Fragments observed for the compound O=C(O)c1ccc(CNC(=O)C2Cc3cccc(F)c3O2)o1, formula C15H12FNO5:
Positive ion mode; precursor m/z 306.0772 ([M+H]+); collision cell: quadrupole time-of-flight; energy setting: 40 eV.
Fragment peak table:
165.0354 4 C9H6FO2+
137.0402 18 C8H6FO+
125.0239 100
122.0239 14 C6H4NO2+
109.0456 35 C7H6F+
97.0293 25
96.0452 4
79.0190 22
CCS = 171.4
